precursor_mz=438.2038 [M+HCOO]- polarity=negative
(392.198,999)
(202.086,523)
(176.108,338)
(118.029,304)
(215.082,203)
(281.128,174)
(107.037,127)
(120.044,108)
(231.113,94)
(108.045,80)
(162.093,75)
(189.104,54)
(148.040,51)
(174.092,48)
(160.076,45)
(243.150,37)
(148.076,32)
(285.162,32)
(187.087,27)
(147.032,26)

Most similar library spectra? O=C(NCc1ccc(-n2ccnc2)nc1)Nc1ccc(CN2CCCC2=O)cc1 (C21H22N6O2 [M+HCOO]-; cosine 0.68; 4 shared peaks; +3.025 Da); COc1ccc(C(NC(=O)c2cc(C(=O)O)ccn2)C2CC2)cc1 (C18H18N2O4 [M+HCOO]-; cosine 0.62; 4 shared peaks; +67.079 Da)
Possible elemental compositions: C23H27N3O3 (+0.9 ppm), C12H29F2N5O7 (+5.3 ppm), C10H29F2N9O3S (-6.7 ppm), C21H26F3N3O (+7.1 ppm), C15H28FN5O6 (+8.2 ppm); 61 CHNOPSFCl formulas within 10 ppm
Which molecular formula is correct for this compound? C23H27N3O3
Can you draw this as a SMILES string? C(=O)(CN1CC(CC)Oc2ccccc21)NCc1cccc(C(=O)NC2CC2)c1
Give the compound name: N-cyclopropyl-3-{[2-(2-ethyl-3,4-dihydro-2H-1,4-benzoxazin-4-yl)acetamido]methyl}benzamide
MS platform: Bruker timsTOF Pro 2
Energy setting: 40 eV
CCS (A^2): 203.7
